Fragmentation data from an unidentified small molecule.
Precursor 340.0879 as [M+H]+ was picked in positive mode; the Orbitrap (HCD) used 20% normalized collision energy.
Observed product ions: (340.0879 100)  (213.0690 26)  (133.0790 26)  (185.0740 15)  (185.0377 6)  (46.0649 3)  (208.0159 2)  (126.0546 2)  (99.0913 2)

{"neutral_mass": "339.0808", "precursor_ion": "C15H19ClN3O2S+", "fragments": "213.0690 C9H13N2O2S+; 185.0740 C8H13N2OS+; 185.0377 C7H9N2O2S+; 133.0790 C5H13N2S+", "formula": "C15H18ClN3O2S", "rdbe": "8", "groups": "amide, lactam, thioether, benzene ring, aryl chloride", "smiles": "CCN=C1SC(C(=O)Nc2ccc(Cl)cc2)CC(=O)N1CC", "name": "(2Z)-N-(4-chlorophenyl)-3-ethyl-2-(ethylimino)-4-oxo-1,3-thiazinane-6-carboxamide"}
